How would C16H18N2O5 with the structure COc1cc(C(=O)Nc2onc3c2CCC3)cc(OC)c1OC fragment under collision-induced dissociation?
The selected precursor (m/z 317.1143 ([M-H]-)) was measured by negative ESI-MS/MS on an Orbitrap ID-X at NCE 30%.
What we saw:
**large (over 30%)** 41.998 [CNO-]; 52.019 [C3H2N-]; 71.013; 124.040; 178.050 [C9H8NO3-]; 243.076 [C13H11N2O3-]; 258.100 [C14H14N2O3-]; 289.082 [C14H13N2O5-]
**medium (5 to 30%)** 122.048 [C6H6N2O-]; 287.066 [C14H11N2O5-]
